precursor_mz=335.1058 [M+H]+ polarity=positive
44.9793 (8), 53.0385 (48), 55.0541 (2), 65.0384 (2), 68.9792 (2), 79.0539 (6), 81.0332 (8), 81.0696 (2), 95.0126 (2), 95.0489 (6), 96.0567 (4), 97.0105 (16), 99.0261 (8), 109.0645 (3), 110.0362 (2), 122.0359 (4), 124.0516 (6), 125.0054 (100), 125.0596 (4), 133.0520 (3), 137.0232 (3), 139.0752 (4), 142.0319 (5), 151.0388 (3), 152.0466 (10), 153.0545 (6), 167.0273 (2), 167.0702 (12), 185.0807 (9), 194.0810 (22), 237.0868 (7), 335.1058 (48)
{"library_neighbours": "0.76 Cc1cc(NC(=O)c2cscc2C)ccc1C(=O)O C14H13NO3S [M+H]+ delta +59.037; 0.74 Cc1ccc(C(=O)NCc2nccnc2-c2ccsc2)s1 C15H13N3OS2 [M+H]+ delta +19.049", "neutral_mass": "334.0987", "formula": "C16H18N2O4S", "smiles": "COc1cc(C=NNC(=O)c2sccc2C)cc(OC)c1OC", "instrument": "Orbitrap ID-X, MSn scans merged into one pseudo-MS2", "collision_energy": "merged NCE 20/30/40/60"}
